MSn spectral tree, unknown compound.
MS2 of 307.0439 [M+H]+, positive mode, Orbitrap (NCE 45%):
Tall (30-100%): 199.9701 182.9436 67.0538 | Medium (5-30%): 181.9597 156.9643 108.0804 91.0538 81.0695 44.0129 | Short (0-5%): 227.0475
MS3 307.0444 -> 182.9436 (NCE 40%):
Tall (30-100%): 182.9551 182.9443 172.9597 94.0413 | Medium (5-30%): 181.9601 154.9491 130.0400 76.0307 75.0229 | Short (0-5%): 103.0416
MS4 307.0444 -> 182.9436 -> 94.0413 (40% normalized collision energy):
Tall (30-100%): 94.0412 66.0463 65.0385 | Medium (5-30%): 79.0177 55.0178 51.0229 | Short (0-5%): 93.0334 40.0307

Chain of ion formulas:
C14H16BrN2O+ -(C7H12N2)-> C7H4BrO+
- Identify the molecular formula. C14H15BrN2O
- Give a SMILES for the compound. O=C(NN=C1CC2CCC1C2)c1ccccc1Br
